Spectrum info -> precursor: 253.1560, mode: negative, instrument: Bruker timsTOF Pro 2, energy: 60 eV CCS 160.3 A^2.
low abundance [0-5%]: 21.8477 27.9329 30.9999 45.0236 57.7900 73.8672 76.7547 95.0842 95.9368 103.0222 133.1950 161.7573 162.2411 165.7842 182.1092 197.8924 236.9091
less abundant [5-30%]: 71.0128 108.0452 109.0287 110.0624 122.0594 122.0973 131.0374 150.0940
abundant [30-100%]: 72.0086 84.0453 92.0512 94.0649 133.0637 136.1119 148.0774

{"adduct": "[M-H]-", "formula": "C13H22N2O3", "smiles": "CC1CC2(CCCC2)CN1C(=O)CC(N)C(=O)O", "name": "(2S)-2-amino-4-{3-methyl-2-azaspiro[4.4]nonan-2-yl}-4-oxobutanoic acid"}
